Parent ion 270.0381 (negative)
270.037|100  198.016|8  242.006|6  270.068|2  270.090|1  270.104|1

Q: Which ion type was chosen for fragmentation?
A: [M-H]-
Q: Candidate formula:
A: C12H8F3NO3
Q: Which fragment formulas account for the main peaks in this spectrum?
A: 242.006 C10H3F3NO3-
Q: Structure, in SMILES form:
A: CCOC(=O)c1c[nH]c2c(F)c(F)c(F)cc2c1=O
Q: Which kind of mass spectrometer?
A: Orbitrap ID-X
Q: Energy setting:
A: 20% (normalized)
